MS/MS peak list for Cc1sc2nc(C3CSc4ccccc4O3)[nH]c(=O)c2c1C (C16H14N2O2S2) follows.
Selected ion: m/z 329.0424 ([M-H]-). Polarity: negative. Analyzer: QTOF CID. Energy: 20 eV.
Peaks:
(93.0337, 5)(C6H5O-) (125.0068, 79)(C6H5OS-) (203.0279, 21)(C10H7N2OS-) (235.0000, 16)(C10H7N2OS2-) (295.0538, 3)(C16H11N2O2S-) (329.0424, 100)(C16H13N2O2S2-)
